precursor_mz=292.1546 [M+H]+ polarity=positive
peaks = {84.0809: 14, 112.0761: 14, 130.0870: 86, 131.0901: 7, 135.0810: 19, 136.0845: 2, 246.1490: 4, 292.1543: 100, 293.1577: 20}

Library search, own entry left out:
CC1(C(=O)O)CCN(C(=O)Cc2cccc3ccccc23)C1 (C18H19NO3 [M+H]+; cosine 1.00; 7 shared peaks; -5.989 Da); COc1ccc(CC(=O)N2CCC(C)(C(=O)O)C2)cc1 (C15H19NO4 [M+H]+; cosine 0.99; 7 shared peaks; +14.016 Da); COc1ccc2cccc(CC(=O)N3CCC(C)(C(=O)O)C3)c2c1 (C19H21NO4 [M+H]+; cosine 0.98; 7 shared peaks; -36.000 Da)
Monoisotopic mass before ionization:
291.1471
Based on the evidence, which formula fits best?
C16H21NO4
Putative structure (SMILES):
COc1cc(CC(=O)N2CCC(C)(C(=O)O)C2)ccc1C
Name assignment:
1-[2-(3-methoxy-4-methylphenyl)acetyl]-3-methylpyrrolidine-3-carboxylic acid
Instrument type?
Bruker timsTOF Pro 2
Which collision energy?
20 eV
Collision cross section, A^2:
171.1
